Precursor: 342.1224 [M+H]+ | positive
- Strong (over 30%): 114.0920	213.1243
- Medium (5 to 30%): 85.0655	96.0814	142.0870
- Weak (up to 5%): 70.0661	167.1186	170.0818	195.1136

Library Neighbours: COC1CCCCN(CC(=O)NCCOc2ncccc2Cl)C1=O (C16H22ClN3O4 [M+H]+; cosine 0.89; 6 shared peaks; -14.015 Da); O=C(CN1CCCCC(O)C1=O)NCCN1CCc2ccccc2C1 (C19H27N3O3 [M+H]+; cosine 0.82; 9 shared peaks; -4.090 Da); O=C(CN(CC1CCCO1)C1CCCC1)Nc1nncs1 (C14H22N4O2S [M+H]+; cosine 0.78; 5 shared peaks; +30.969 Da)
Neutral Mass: 341.1142
Candidate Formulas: C12H23NO8S (+2.0 ppm), C15H20ClN3O4 (+2.6 ppm), C12H22F2N3O2PS (+3.8 ppm), C12H17FN7O2P (-4.1 ppm), C10H18ClF2N7O2 (-8.0 ppm); 63 CHNOPSFCl formulas within 10 ppm
Formula: C15H20ClN3O4
Fragments: 213.1243 C10H17N2O3+, 142.0870 C7H12NO2+, 114.0920 C6H12NO+, 96.0814 C6H10N+, 85.0655 C5H9O+
Smiles: O=C(CN1CCCCC(O)C1=O)NCCOc1ccc(Cl)cn1
Name: N-{2-[(5-chloropyridin-2-yl)oxy]ethyl}-2-(3-hydroxy-2-oxoazepan-1-yl)acetamide
Instrument: Bruker timsTOF Pro 2
Collision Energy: 20/40/60 eV combined
Ccs: 170.2
